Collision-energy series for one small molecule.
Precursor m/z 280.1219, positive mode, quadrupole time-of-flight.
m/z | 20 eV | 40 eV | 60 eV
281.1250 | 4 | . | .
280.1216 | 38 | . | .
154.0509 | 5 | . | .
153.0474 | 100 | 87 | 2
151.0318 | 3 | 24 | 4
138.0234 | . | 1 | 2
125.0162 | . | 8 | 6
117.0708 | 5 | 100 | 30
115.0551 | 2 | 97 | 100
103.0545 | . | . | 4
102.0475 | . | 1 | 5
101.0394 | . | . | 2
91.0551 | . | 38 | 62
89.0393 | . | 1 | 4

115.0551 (C9H7+) becomes the base peak at high energy, while 153.0474 (C9H10Cl+) holds that role at low energy.
ADDUCT: [M+H]+
FRAGMENTS: 153.0474 C9H10Cl+; 151.0318 C9H8Cl+; 117.0708 C9H9+; 115.0551 C9H7+; 91.0551 C7H7+
FORMULA: C14H18ClN3O
SMILES: CCCc1nnc(NCc2c(Cl)cccc2CC)o1
NAME: N-[(2-chloro-6-ethylphenyl)methyl]-5-propyl-1,3,4-oxadiazol-2-amine
